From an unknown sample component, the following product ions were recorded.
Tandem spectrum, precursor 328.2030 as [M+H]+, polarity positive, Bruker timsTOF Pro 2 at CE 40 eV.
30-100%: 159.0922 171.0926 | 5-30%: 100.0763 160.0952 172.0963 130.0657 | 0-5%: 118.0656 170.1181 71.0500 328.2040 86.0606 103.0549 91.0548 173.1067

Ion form [M+H]+; neutral M computed as 328.2030 - 1.0073 = 327.1957.
Formula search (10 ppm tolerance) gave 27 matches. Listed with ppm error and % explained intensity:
C9H26FN9OS -2.4 ppm, 62%
C19H25N3O2 +3.2 ppm, 92%
C9H23F2N9O2 +4.4 ppm, 92%
C12H22FN9O +7.9 ppm, 67%
Parsimony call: C19H25N3O2 (+3.2 ppm, RDBE 9) beats C9H23F2N9O2, which covers the fragments equally but needs more heteroatom kinds.
Key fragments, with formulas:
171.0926 C11H11N2+, loss of C8H15NO2
170.1181 C9H16NO2+, loss of C10H10N2
159.0922 C10H11N2+, loss of C9H15NO2
100.0763 C5H10NO+, loss of C14H16N2O; methylene-morpholinium
71.0500 C4H7O+, loss of C15H19N3O
Annotation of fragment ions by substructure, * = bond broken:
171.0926 *Cc1cnc(C)n1-c1ccccc1
170.1181 *CN1CCOC(C2CCCO2)C1
159.0922 *c1cnc(C)n1-c1ccccc1
100.0763 *CN1CCOC(*)C1
Hence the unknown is c1ccccc1-n1c(CN2CCOC(C3CCCO3)C2)cnc1C, corresponding to C19H25N3O2.
